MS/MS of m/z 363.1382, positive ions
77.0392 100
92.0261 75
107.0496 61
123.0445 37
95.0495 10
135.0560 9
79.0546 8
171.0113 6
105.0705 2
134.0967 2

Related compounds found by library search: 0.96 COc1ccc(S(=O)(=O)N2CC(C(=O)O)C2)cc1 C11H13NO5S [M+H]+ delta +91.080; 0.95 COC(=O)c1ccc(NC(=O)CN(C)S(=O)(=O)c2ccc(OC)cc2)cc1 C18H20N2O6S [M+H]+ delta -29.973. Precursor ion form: [M+H]+. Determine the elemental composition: C18H22N2O4S. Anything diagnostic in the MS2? 77.0392 = phenyl. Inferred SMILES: COc1ccc(S(=O)(=O)N(C)CC(=O)Nc2c(C)cccc2C)cc1. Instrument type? Bruker timsTOF Pro 2. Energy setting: 60 eV. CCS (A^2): 183.4.
